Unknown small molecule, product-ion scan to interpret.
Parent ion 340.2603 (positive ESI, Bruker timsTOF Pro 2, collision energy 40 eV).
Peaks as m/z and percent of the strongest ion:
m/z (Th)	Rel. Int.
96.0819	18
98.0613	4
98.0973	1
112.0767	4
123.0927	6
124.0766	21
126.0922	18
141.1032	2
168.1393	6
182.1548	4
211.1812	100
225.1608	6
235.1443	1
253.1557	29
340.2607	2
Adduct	[M+H]+
Formula	C18H33N3O3
Smiles	CC(C)C(C)NC(=O)C1CCN(CC(=O)NC2CCOCC2)CC1
